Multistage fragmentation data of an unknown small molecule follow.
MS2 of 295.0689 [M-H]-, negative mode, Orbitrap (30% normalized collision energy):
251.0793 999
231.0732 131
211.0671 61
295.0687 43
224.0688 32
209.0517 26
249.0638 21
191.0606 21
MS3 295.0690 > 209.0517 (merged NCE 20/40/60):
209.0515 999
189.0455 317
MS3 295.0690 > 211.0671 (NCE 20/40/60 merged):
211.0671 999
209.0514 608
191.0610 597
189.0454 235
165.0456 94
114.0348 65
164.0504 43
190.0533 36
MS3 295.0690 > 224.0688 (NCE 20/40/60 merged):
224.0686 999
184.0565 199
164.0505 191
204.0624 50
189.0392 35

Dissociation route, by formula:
C14H10F3N2O2- -(CH4F2O2)-> C13H6FN2-
C14H10F3N2O2- -(CH2F2O2)-> C13H8FN2-
FORMULA	C14H11F3N2O2
CLASS	Benzene and substituted derivatives / Trifluoromethylbenzenes
SMILES	Cc1c(Nc2ncccc2C(=O)O)cccc1C(F)(F)F
NAME	Flunixin
